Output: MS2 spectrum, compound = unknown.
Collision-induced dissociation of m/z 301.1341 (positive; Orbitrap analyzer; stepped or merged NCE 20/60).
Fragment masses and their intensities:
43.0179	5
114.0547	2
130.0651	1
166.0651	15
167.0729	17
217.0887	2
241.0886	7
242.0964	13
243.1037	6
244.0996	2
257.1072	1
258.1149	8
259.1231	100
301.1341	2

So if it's [M+H]+, the molecule itself is 301.1341 - 1.0073 = 300.1268 Da.
At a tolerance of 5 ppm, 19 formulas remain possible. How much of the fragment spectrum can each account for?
C9H21FN4O4S +0.2 ppm, 74%
C20H16N2O +1.9 ppm, 99%
C12H17F5N2O +2.4 ppm, 80%
C10H14F2N8O +3.2 ppm, 98%
C12H20N4O3S +4.0 ppm, 71%
Rather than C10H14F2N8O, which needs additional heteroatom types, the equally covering C20H16N2O is selected (+1.9 ppm, RDBE 14).
Identify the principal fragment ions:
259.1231 C18H15N2+, loss of ketene (C2H2O)
258.1149 C18H14N2+, loss of C2H3O
243.1037 C18H13N+, loss of C2H4NO
242.0964 C18H12N+, loss of C2H5NO
241.0886 C18H11N+, loss of C2H6NO
167.0729 C12H9N+, loss of C8H8NO
166.0651 C12H8N+, loss of C8H9NO
43.0179 C2H3O+, loss of C18H14N2
Interpreted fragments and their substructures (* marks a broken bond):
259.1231 *Nc1ccccc1-c1cccc2c1[nH]c1ccccc12
258.1149 *Nc1ccccc1-c1cccc2c1[nH]c1ccccc12
243.1037 *c1ccccc1-c1cccc2c1[nH]c1ccccc12
242.0964 *c1ccccc1-c1cccc2c1[nH]c1ccccc12
The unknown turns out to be GeA-69; its formula is C20H16N2O and its SMILES is CC(=O)Nc1ccccc1-c1cccc2c1[nH]c1ccccc12.
